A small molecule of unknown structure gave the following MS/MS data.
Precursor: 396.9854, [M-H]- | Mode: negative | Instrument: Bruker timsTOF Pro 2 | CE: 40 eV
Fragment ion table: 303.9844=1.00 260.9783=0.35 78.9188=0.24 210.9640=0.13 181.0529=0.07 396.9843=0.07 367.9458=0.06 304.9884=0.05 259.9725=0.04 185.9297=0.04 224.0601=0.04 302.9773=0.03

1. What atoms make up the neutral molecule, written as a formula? C15H15BrN2O4S
2. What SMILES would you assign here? CCOc1cc(S(=O)(=O)Nc2ccccc2C(N)=O)ccc1Br
